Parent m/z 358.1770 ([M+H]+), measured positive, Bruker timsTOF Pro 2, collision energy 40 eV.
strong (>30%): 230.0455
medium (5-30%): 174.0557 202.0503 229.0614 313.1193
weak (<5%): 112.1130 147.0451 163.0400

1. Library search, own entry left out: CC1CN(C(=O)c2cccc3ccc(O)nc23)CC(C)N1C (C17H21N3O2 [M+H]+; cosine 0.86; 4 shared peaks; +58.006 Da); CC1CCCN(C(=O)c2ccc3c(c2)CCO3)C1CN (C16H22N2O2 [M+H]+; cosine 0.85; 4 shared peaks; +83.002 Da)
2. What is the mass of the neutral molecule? 357.1689
3. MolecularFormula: C19H23N3O4
4. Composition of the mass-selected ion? C19H24N3O4+
5. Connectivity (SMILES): CN(C)C1CCCC1NC(=O)c1ncoc1-c1ccc2c(c1)OCCO2
